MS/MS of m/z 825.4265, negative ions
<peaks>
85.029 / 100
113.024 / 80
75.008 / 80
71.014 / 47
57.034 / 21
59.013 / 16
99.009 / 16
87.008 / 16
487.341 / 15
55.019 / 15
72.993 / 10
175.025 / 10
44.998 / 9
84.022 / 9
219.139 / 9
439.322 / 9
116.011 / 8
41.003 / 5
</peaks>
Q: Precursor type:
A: [M-H]-
Q: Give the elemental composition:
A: C42H66O16
Q: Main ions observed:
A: 113.024 C5H5O3-; 99.009 C4H3O3-; 87.008 C3H3O3-; 85.029 C4H5O2-; 75.008 C2H3O3-; 71.014 C3H3O2-; 59.013 C2H3O2-; 57.034 C3H5O-
Q: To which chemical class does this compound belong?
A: Lipids and lipid-like molecules > Prenol lipids > Terpene glycosides
Q: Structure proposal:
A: CC1(C)CCC2(C(=O)OC3OC(CO)C(O)C(O)C3O)CCC3(C)C(=CCC4C5(C)CCC(OC6OC(C(=O)O)C(O)C(O)C6O)C(CO)(CO)C5CCC43C)C2C1
Q: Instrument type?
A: Orbitrap ID-X, MSn scans merged into one pseudo-MS2
Q: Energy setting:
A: merged NCE 20/40/45/60
